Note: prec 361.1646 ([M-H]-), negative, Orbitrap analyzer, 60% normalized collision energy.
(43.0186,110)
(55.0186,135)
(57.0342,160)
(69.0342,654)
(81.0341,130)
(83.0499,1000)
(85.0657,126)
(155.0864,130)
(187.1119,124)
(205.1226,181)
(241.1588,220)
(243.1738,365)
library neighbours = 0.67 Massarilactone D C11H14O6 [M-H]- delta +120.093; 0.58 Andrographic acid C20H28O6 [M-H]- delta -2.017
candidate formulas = C11H25F3N6O2S (+1.9 ppm), C20H26O6 (-2.9 ppm), C11H28F2N6OS2 (-4.2 ppm), C13H26N6O4S (-4.8 ppm); 33 CHNOPSFCl formulas within 5 ppm
formula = C20H26O6
fragments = 243.1738 C17H23O-, 241.1588 C17H21O-, 205.1226 C13H17O2-, 83.0499 C5H7O-, 69.0342 C4H5O-
class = Terpene lactones
groups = lactone; alcohol
smiles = CC1CCC23COC(=O)C2=CC(O)CC3C1(C)CCC1=CC(O)OC1=O
